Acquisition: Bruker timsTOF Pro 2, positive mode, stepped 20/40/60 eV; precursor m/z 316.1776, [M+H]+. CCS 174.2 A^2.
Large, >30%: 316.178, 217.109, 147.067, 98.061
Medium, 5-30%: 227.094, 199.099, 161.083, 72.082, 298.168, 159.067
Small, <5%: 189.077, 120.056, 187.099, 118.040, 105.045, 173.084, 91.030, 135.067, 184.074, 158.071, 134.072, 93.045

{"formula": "C16H21N5O2", "smiles": "Cc1cc(C#N)nc(N2CCCC(O)(C(=O)N3CCCC3)C2)n1", "name": "2-[3-hydroxy-3-(pyrrolidine-1-carbonyl)piperidin-1-yl]-6-methylpyrimidine-4-carbonitrile"}
